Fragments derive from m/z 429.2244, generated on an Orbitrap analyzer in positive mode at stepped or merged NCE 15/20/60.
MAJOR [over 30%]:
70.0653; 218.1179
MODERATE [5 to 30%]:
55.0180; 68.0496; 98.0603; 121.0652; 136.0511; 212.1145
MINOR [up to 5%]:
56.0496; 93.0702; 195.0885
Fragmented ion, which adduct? [M+H]+
Which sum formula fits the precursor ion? C21H29N6O4+
Peak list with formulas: 218.1179 C13H16NO2+; 121.0652 C8H9O+; 70.0653 C4H8N+
Assign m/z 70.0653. C4H8N+
Going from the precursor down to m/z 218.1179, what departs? C8H13N5O2
From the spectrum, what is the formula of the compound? C21H28N6O4
How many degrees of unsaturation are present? 11
Write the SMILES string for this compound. CNC(=O)Cn1nc(NC(=O)NC(C)c2ccc(OCC(=O)NC3CC3)cc2)cc1C
